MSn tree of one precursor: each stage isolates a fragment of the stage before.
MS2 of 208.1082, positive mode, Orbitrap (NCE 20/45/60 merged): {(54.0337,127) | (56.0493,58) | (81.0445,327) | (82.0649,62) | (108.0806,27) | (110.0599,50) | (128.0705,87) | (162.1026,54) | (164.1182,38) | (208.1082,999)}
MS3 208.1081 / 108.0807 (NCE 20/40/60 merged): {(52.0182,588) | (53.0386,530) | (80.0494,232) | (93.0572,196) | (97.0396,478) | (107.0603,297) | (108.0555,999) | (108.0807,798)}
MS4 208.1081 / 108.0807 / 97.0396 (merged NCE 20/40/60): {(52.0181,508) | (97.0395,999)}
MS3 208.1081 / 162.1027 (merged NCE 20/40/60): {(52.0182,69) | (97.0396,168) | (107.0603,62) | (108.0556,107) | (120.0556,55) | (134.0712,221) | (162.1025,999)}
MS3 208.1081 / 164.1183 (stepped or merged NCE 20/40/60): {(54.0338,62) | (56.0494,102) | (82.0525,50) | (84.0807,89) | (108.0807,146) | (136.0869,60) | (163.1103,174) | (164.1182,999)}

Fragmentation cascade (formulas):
C10H14N3O2+, minus CH2O2 gives C9H12N3+
C10H14N3O2+, minus CO2 gives C9H14N3+
- Ionized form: [M+H]+
- What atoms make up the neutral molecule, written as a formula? C10H13N3O2
- SMILES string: O=C(O)C1CCCN(c2cnccn2)C1
- Which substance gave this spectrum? 1-(Pyrazin-2-yl)piperidine-3-carboxylic acid
